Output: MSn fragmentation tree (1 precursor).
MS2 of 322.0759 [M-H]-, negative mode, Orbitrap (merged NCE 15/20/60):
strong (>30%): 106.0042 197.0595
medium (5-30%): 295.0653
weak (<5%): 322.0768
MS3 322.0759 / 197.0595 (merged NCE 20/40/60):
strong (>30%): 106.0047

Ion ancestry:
C18H13ClN3O-, minus C7H6Cl gives C11H7N3O-
Molecular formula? C18H14ClN3O
Suggested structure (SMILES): N#Cc1nc(Cc2ccccc2)oc1NCc1ccccc1Cl
